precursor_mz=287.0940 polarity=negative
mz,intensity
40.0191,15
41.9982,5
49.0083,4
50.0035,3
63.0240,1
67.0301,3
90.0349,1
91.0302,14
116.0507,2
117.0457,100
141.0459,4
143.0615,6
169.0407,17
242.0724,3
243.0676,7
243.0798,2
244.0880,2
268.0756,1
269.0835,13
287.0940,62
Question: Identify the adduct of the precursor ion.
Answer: [M-H]-
Question: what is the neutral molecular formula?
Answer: C17H12N4O
Question: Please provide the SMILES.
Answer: n1ccn2cc(C(=O)Nc3cnc4ccccc4c3)ccc12
Question: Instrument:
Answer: Orbitrap ID-X, MSn scans merged into one pseudo-MS2
Question: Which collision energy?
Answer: merged NCE 20/40/45/60
